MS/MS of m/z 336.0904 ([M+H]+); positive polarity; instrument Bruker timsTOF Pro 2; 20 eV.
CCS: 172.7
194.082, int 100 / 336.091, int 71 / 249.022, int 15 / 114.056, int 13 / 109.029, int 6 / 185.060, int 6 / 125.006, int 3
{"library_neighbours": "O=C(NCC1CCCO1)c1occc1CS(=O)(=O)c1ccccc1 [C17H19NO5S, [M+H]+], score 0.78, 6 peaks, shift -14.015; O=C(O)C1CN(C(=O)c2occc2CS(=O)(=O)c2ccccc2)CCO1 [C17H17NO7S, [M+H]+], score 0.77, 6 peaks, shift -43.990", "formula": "C16H17NO5S", "precursor_ion": "C16H18NO5S+", "neutral_losses": "C4H9NO (morpholine) to 249.022", "smiles": "O=C(c1occc1CS(=O)(=O)c1ccccc1)N1CCOCC1"}
